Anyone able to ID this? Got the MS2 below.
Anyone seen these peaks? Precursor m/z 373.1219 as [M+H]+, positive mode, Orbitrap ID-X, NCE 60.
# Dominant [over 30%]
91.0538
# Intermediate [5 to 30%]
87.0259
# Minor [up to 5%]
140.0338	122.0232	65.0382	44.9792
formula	C19H20N2O4S
smiles	c1ccc(C(=O)NCC(=O)OCc2ccccc2)c(OC2CCSC2)n1
